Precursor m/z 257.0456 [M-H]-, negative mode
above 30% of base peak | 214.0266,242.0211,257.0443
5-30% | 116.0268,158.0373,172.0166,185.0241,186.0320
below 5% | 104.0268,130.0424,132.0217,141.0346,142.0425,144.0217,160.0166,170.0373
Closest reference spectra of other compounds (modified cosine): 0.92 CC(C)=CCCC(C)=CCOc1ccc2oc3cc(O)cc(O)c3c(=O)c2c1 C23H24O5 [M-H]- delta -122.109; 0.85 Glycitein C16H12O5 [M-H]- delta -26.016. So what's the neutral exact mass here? 258.0528. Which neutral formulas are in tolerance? C14H10O5 (+0.2 ppm), C8H16Cl2N2O3 (-3.6 ppm), C15H6N4O (-5.0 ppm); 17 CHNOPSFCl formulas within 5 ppm. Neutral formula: C14H10O5. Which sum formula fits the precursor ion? C14H9O5-. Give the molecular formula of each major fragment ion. 242.0211 C13H6O5-, 214.0266 C12H6O4-. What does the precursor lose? CH3 (a methyl radical) to 242.0211. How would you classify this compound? Organoheterocyclic compounds > Benzopyrans > 1-benzopyrans. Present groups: phenol; methoxy; benzene ring. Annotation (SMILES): COc1cc(O)cc2oc3cc(O)ccc3c(=O)c12. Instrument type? Orbitrap ID-X, MSn scans merged into one pseudo-MS2. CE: merged NCE 20/40/45/60.
